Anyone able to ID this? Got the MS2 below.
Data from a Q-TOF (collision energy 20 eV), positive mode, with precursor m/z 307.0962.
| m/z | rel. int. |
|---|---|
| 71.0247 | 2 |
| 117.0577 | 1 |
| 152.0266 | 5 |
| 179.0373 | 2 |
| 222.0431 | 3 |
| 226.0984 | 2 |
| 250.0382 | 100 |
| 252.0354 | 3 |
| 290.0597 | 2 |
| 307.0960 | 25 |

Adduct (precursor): [M+H]+
What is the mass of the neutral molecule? 306.0884
Determine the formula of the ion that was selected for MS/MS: C14H16ClN4O2+
Give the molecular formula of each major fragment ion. 250.0382 C11H9ClN3O2+; 222.0431 C10H9ClN3O+
m/z 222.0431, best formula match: C10H9ClN3O+
Identify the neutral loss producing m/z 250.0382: C3H7N
State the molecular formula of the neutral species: C14H15ClN4O2
Degrees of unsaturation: 9
Does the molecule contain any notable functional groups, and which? amide; benzene ring; aryl chloride
2D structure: Cc1cc(Cl)ccc1-n1cnc(=O)n1CC(=O)NC1CC1
